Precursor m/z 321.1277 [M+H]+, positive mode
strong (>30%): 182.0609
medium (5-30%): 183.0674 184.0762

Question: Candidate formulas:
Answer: C16H20N2O3S (+3.0 ppm), C17H13FN6 (+5.8 ppm), C13H21F5OS (-9.1 ppm), C15H19F3O4 (-9.7 ppm); 57 CHNOPSFCl formulas within 10 ppm
Question: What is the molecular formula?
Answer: C16H20N2O3S
Question: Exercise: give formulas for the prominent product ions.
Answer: 184.0762 C12H10NO+, 182.0609 C12H8NO+
Question: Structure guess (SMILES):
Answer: CC(C)NCc1cccnc1Oc1cccc(S(C)(=O)=O)c1
Question: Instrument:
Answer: Bruker timsTOF Pro 2
Question: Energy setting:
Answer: 40 eV
Question: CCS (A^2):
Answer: 170.6
